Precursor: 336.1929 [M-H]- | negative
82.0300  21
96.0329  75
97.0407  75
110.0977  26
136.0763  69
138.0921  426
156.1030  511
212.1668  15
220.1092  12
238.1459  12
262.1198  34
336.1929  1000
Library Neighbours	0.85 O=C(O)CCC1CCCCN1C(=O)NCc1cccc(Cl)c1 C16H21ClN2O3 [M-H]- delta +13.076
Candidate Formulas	C17H27N3O4 (+0.1 ppm), C20H29ClFN (+8.7 ppm), C14H31N3O4S (-9.9 ppm); 25 CHNOPSFCl formulas within 10 ppm
Formula	C17H27N3O4
Precursor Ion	C17H26N3O4-
Fragments	262.1198 C13H16N3O3-, 156.1030 C8H14NO2-, 138.0921 C8H12NO-, 136.0763 C8H10NO-, 97.0407 C4H5N2O-, 96.0329 C4H4N2O-
Smiles	C(=O)(CCC1CCCCN1C(=O)Nc1cc(C)on1)OC(C)(C)C
Instrument	Bruker timsTOF Pro 2
Collision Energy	20/40/60 eV combined
Ccs	186.3
